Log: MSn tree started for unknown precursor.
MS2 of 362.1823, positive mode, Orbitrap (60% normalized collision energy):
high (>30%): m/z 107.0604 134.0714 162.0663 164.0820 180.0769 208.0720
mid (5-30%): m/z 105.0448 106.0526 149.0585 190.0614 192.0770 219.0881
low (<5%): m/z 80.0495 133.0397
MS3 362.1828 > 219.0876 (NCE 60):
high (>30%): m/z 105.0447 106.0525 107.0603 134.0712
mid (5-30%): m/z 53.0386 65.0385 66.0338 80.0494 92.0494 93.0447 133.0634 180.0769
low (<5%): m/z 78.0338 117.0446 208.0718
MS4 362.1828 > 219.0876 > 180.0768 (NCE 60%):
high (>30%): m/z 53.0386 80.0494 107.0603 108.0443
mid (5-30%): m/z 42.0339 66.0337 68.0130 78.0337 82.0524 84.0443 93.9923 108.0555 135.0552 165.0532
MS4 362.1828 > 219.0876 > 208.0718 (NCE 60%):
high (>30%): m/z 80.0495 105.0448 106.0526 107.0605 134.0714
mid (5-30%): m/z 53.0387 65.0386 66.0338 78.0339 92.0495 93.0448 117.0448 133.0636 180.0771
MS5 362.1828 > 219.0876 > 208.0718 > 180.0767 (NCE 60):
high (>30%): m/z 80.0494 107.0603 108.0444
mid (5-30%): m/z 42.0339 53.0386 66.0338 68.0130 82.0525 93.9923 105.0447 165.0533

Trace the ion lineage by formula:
C17H24N5O4+ -(C7H13NO2)-> C10H11N4O2+ -(C2HN)-> C8H10N3O2+
1. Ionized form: [M+H]+
2. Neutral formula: C17H23N5O4
3. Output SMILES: C1CN(C(=O)c2cc(C)nc3c2c(=O)[nH]n3C)CCC1NC(=O)OCC
